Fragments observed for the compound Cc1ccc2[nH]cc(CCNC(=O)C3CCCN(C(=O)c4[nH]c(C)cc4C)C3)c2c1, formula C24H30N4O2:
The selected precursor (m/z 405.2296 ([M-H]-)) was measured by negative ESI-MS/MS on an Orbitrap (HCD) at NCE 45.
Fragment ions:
LARGE	41.9980; 137.0714; 284.1765
MEDIUM	94.0657; 127.0872; 267.1498
